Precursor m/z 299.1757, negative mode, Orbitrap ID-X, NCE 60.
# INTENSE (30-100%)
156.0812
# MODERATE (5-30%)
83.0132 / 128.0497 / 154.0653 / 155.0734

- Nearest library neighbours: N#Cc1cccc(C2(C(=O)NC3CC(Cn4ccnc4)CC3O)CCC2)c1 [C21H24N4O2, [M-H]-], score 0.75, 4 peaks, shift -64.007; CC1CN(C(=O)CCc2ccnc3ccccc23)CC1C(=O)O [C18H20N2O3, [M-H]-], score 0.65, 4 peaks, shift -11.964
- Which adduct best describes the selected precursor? [M-H]-
- Best-fit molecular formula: C18H24N2O2
- Report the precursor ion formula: C18H23N2O2-
- Structure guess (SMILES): CC(C)OCCCN1C(=O)CCC1c1c[nH]c2ccccc12
